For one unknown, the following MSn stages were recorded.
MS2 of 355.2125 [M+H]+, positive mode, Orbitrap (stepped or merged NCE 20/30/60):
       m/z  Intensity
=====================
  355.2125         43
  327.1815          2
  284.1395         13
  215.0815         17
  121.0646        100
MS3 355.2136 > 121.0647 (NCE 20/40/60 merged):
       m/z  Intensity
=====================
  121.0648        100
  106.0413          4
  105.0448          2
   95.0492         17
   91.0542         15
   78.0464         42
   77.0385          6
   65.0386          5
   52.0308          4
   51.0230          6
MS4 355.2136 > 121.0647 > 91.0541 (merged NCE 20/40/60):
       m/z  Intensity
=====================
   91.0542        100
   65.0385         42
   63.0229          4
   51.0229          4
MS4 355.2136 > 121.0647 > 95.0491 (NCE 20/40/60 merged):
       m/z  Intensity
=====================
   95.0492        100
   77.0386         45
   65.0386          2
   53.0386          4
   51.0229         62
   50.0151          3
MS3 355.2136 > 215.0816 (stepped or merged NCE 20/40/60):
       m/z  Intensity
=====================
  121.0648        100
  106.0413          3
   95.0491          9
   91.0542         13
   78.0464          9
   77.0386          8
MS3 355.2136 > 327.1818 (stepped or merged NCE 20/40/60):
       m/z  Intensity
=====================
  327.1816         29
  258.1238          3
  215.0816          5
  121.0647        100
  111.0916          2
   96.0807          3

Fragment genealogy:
C20H27N4O2+ -(C12H18N4O)-> C8H9O+ -(CH2O)-> C7H7+
C20H27N4O2+ -(C12H18N4O)-> C8H9O+ -(C2H2)-> C6H7O+
C20H27N4O2+ -(C8H16N2)-> C12H11N2O2+
C20H27N4O2+ -(C2H4)-> C18H23N4O2+
Formula: C20H26N4O2
Smiles: COc1ccc(Cn2cc(C(=O)N3CCC(N4CCCC4)C3)cn2)cc1
